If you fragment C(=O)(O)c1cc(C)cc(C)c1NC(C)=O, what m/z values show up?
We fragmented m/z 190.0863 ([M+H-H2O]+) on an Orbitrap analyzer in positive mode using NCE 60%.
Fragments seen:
mass	height	Annotation
120.0804	100	C8H10N+
43.0177	89	C2H3O+
91.0538	66	C7H7+
95.0488	63
93.0695	48	C7H9+
103.0538	45	C8H7+
148.0753	26	C9H10NO+
80.0491	18
79.0539	14
77.0382	13	C6H5+
118.0648	12	C8H8N+
105.0569	11	C7H7N+
42.0336	9	C2H4N+
144.0805	8	C10H10N+
53.0383	7
